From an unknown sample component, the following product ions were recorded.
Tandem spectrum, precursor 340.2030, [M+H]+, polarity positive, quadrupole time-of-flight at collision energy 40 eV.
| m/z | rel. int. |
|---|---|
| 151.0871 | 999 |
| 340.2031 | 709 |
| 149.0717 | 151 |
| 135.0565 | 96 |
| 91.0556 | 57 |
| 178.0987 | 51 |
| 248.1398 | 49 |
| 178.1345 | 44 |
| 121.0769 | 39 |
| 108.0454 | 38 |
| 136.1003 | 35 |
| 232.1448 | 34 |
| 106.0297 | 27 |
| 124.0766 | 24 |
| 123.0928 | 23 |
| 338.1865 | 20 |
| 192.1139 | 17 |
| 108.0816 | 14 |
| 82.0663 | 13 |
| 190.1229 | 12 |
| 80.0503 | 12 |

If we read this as [M+H]+, the neutral should be 340.2030 - 1.0073 = 339.1957 Da.
Even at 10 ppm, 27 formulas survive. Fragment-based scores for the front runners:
C20H25N3O2 +3.1 ppm, 100%
C15H26ClN7 +5.6 ppm, 99%
C13H22FN9O +7.6 ppm, 100%
Result: C20H25N3O2 (+3.1 ppm, RDBE 10). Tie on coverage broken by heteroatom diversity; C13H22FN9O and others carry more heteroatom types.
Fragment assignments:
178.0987 C9H12N3O+, loss of C11H14O
151.0871 C8H11N2O+, loss of C12H15NO
149.0717 C8H9N2O+, loss of C12H17NO
135.0565 C7H7N2O+, loss of C13H19NO
91.0556 C7H7+, loss of C13H19N3O2; benzyl/tropylium
Match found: C20H25N3O2 / CN(C)c1ccc(C(=O)N2CCC(OCc3ccccc3)CC2)cn1
